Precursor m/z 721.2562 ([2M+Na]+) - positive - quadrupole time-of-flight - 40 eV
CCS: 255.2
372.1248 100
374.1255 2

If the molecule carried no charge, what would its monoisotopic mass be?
349.1348
Suggest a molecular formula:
C18H23NO4S
